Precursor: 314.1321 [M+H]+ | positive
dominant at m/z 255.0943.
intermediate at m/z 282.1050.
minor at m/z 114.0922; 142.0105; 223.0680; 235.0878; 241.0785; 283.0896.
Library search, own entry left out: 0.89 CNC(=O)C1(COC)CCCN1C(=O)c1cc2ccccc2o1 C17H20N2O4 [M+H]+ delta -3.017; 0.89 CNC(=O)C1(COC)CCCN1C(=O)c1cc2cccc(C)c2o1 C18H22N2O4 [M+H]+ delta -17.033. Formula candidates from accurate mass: C14H17F2N3O3 (+3.3 ppm), C12H14F3N7 (-4.6 ppm), C15H24NO2PS (-5.5 ppm), C17H16FN3O2 (+6.9 ppm); 36 CHNOPSFCl formulas within 10 ppm. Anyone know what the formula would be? C14H17F2N3O3. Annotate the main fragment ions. 283.0896 C13H13F2N2O3+; 282.1050 C13H14F2N3O2+; 255.0943 C12H13F2N2O2+; 114.0922 C6H12NO+. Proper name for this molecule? 1-(3,5-difluoropyridine-2-carbonyl)-2-(methoxymethyl)-N-methylpyrrolidine-2-carboxamide. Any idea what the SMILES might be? CNC(=O)C1(COC)CCCN1C(=O)c1ncc(F)cc1F. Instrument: Bruker timsTOF Pro 2. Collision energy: 20 eV. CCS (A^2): 164.6.
